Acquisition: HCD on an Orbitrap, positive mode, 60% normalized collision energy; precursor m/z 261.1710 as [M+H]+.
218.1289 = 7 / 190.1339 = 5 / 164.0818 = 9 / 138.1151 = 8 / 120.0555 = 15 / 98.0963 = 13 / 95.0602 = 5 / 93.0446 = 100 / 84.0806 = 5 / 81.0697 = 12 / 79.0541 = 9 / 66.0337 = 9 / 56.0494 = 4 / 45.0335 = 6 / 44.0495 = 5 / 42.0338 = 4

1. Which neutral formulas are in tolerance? C14H20N4O (0.0 ppm), C14H28S2 (+1.8 ppm), C11H21FN4O2 (-4.3 ppm)
2. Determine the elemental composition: C14H20N4O
3. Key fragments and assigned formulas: 120.0555 C6H6N3+; 98.0963 C6H12N+; 93.0446 C5H5N2+; 81.0697 C6H9+; 66.0337 C4H4N+
4. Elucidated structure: C1CN(C(=O)c2ccnc(C)n2)CC2CCCCN12
